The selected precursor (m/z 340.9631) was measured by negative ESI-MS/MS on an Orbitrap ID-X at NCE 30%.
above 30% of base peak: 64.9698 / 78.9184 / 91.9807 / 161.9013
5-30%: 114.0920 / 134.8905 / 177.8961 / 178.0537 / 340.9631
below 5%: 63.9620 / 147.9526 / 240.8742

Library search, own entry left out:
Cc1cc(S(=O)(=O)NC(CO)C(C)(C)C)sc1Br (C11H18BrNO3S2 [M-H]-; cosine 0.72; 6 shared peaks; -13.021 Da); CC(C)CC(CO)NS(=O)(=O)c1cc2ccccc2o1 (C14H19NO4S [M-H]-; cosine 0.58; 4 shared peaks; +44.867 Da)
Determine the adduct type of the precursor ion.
[M-H]-
Formula:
C9H15BrN2O3S2
Can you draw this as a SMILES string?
CC(C)CC(O)CNS(=O)(=O)c1sncc1Br
